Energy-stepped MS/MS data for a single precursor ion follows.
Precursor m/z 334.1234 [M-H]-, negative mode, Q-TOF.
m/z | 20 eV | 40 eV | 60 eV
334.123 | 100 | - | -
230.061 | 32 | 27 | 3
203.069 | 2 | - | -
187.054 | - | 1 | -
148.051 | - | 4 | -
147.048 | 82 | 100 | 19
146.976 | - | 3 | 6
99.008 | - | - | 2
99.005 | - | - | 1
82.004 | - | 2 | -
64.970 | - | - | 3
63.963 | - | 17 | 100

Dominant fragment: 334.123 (C16H20N3O3S-) at low energy, 63.963 (O2S-) at high energy.
Fragments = 230.061 C8H12N3O3S-; 147.048 C6H11O2S-; 63.963 O2S-
Formula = C16H21N3O3S
Smiles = O=S(=O)(CC1CCCC1)c1nnc(O)n1CCc1ccccc1
Name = 5-cyclopentylmethanesulfonyl-4-(2-phenylethyl)-4H-1,2,4-triazol-3-ol
